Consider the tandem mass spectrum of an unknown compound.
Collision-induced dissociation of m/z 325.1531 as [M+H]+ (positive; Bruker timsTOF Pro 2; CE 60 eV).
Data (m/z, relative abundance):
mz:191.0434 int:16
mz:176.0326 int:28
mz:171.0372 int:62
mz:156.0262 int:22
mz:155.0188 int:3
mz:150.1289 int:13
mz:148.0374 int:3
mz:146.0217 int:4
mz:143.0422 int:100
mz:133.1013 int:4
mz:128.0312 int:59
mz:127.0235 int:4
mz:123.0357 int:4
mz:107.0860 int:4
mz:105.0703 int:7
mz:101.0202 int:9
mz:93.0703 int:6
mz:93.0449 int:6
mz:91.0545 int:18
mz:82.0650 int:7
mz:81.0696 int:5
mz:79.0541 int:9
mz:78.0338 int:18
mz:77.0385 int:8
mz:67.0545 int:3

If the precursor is [M+H]+, then M = 325.1531 - 1.0073 = 324.1458 Da.
10 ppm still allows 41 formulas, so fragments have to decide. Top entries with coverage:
C12H17FN8O2 -0.1 ppm, 100%
C12H25FN4OS2 +1.4 ppm, 85%
C17H19F3N2O +2.7 ppm, 100%
C20H18F2N2 +6.2 ppm, 98%
C13H26FN2O2PS +6.7 ppm, 89%
On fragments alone C17H19F3N2O and C12H17FN8O2 are a draw. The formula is C17H19F3N2O (+2.7 ppm, RDBE 8).
With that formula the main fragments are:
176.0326 C7H5F3NO+, loss of C10H15N
171.0372 C7H5F2N2O+, loss of C10H15F
156.0262 C7H4F2NO+, loss of C10H16FN
128.0312 C6H4F2N+, loss of C11H16FNO
91.0545 C7H7+, loss of C10H13F3N2O
Annotated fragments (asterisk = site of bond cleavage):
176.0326 *C(=O)c1ccc(C(F)(F)F)nc1
Identified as N-{tricyclo[5.2.1.0,2,6]decan-8-yl}-6-(trifluoromethyl)pyridine-3-carboxamide (C17H19F3N2O); SMILES: O=C(NC1CC2CC1C1CCCC21)c1ccc(C(F)(F)F)nc1
